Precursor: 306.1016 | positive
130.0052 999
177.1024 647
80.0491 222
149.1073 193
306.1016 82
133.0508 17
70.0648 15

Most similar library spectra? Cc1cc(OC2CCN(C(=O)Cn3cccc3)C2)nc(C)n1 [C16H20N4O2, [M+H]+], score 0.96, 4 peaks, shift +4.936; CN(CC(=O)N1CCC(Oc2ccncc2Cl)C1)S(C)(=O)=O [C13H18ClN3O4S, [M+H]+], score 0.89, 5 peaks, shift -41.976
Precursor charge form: [M+H]+
Molecular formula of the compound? C15H16ClN3O2
Which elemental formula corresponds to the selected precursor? C15H17ClN3O2+
What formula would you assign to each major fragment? 177.1024 C10H13N2O+, 130.0052 C5H5ClNO+, 80.0491 C5H6N+
Structure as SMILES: O=C(Cn1cccc1)N1CCC(Oc2ccncc2Cl)C1
Which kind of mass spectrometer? Orbitrap ID-X
Energy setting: NCE 20%
